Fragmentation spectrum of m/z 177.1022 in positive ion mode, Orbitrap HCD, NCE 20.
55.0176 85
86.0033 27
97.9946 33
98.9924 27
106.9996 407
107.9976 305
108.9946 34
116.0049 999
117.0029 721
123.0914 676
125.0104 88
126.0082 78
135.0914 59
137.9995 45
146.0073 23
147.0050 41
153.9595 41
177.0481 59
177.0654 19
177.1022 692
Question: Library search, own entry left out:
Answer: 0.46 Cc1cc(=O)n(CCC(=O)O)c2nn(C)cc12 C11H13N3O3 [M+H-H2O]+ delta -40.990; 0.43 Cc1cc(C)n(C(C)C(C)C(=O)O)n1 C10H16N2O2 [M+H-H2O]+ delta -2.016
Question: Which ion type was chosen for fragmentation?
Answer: [M+H-H2O]+
Question: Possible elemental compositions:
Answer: C10H14N2O2 (-0.2 ppm), C5H15ClN6 (+4.2 ppm)
Question: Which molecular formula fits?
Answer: C10H14N2O2
Question: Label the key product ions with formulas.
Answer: 135.0914 C8H11N2+; 123.0914 C7H11N2+; 55.0176 C3H3O+
Question: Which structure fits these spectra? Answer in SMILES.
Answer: O=C(O)CCn1ncc2c1CCCC2
